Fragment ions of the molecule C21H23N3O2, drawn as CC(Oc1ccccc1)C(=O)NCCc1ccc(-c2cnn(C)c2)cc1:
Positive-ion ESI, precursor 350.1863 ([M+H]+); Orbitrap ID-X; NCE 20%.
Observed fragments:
+ <5%: m/z 201.1135 211.1232
++ 5-30%: m/z 121.0646 [C8H9O+] 185.1074 [C12H13N2+] 202.1339 [C12H16N3+] 228.1498 [C14H18N3+] 256.1445 [C15H18N3O+]
+++ >30%: m/z 350.1862 [C21H24N3O2+]
